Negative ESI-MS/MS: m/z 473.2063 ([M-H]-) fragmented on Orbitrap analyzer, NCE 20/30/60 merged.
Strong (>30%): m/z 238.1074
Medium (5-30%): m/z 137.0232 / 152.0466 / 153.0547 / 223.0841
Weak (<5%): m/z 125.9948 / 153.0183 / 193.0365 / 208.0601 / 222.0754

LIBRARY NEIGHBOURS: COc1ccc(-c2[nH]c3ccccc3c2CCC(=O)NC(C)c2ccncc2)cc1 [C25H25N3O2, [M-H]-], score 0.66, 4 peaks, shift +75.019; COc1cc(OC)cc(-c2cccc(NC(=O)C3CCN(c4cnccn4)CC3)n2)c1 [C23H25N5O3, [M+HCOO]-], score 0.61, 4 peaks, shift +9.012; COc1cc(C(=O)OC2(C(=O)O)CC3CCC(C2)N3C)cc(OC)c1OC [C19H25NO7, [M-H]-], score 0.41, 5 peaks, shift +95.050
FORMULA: C28H30N2O5
SMILES: CCN(C(=O)c1cc(OC)c(OC)c(OC)c1)C(c1ccc(OC)cc1)c1c[nH]c2ccccc12
